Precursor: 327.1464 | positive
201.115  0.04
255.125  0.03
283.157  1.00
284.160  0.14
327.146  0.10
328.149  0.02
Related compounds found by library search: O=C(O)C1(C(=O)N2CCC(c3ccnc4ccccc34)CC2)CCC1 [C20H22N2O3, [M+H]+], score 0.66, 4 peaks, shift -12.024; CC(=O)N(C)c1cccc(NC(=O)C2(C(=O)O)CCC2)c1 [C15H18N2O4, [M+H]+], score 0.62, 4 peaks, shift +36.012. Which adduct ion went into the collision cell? [M+H]+. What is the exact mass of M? 326.1379. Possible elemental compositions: C17H18N4O3 (+3.8 ppm), C12H24FN2O5P (-4.8 ppm), C14H24F2O4S (+8.5 ppm); 43 CHNOPSFCl formulas within 10 ppm. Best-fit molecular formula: C17H18N4O3. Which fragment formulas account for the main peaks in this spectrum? 283.157 C16H19N4O+; 255.125 C14H15N4O+; 201.115 C11H13N4+. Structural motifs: carboxylic acid, amide, benzene ring. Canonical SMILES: O=C(O)C1(C(=O)Nc2cccc(-c3nc(C4CC4)n[nH]3)c2)CCC1. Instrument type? Bruker timsTOF Pro 2. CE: 20 eV.
